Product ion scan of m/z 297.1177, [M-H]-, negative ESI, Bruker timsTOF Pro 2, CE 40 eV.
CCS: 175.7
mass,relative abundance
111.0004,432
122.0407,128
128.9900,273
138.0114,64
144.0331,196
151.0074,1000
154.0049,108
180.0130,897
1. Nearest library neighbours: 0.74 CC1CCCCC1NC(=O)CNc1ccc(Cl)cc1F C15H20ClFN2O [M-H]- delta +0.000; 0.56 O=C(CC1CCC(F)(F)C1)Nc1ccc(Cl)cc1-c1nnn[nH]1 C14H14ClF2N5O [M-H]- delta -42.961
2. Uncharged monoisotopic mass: 298.1248
3. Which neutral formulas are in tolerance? C15H20ClFN2O (+0.5 ppm), C15H22O4S (+3.7 ppm), C15H23ClN2S (-6.9 ppm), C12H18N4O5 (-9.2 ppm); 29 CHNOPSFCl formulas within 10 ppm
4. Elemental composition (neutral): C15H20ClFN2O
5. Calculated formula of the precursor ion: C15H19ClFN2O-
6. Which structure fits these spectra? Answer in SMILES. CC1CCC(NC(=O)CNc2ccc(Cl)cc2F)CC1
7. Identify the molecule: 2-[(4-chloro-2-fluorophenyl)amino]-N-(4-methylcyclohexyl)acetamide
